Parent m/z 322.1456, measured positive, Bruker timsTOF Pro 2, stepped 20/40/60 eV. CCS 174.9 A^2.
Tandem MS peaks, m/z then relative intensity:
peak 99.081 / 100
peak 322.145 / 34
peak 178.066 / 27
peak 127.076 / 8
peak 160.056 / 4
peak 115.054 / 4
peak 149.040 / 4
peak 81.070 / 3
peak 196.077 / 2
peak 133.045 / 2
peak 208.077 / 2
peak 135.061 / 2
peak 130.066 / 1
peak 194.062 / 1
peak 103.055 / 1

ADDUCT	[M+H]+
FORMULA	C17H20FNO4
SMILES	CC1(C(=O)N2CCc3cc(F)c(C(=O)O)cc3C2)CCCOC1
